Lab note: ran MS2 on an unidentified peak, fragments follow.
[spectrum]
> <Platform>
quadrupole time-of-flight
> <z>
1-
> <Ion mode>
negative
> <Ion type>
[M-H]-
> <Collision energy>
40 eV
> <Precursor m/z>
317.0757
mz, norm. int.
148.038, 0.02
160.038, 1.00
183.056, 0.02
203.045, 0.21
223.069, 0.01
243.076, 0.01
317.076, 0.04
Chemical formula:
C13H13F3N2O4
Candidate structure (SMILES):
C1CC(NC(=O)c2ccc(C(F)(F)F)nc2C)C(C(=O)O)O1
